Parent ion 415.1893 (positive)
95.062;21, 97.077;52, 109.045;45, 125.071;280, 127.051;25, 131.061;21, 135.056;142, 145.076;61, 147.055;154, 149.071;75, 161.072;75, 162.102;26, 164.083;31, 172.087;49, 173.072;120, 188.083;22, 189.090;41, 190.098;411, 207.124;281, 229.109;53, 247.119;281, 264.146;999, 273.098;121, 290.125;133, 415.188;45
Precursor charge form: [M+H]+
Candidate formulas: C20H23FN6O3 (+1.1 ppm), C16H27F4N4O2P (+3.0 ppm), C21H32Cl2N2O2 (-5.0 ppm), C22H26N2O6 (+7.1 ppm), C14H28F2N6O4S (-9.8 ppm); 125 CHNOPSFCl formulas within 10 ppm
Predicted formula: C20H23FN6O3
Fragment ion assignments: 264.146 C12H18N5O2+; 247.119 C12H15N4O2+; 190.098 C10H12N3O+
Enter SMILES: NC(=O)c1cccnc1N1CCN(C(=O)CNC(=O)NCc2ccc(F)cc2)CC1
Which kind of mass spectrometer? Bruker timsTOF Pro 2
CE: stepped 20/40/60 eV
CCS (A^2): 191.0
